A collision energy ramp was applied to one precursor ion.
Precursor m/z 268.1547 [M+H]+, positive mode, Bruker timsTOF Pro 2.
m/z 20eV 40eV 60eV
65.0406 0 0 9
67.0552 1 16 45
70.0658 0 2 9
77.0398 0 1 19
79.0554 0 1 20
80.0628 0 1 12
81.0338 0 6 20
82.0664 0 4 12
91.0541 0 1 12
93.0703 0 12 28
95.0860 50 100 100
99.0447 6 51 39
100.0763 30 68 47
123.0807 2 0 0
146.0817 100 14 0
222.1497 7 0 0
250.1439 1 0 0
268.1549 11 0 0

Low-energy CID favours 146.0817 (C6H12NO3+), whereas high-energy CID favours 95.0860 (C7H11+).
Q: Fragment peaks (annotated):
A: 146.0817 C6H12NO3+, 100.0763 C5H10NO+, 99.0447 C5H7O2+, 95.0860 C7H11+, 93.0703 C7H9+, 91.0541 C7H7+, 82.0664 C5H8N+, 81.0338 C5H5O+
Q: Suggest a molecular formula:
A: C14H21NO4
Q: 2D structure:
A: O=C(CC1=CCCCC1)NC1(C(=O)O)CCOCC1
